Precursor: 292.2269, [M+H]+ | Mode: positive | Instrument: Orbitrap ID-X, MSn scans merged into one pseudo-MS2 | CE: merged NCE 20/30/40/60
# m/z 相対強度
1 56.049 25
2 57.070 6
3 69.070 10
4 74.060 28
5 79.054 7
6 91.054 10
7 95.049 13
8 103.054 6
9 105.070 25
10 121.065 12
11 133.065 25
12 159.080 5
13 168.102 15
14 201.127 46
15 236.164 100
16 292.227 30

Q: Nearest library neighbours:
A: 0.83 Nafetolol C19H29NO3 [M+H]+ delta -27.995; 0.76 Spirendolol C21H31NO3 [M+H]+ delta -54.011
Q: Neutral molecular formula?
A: C18H29NO2
Q: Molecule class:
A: Benzenoids / Phenol ethers
Q: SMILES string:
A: CC(C)(C)NCC(O)COc1ccccc1C1CCCC1
Q: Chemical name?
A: penbutolol
